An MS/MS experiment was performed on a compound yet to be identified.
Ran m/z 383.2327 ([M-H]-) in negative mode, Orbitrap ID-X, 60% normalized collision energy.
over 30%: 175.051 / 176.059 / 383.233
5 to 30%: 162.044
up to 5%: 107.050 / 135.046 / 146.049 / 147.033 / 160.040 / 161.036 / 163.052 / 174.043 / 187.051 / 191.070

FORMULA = C23H32N2O3
SMILES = CC1CCC2C(C)(C)C(O)CCC2(C)C12Cc1c(O)cc3c(c1O2)C(N)=NC3
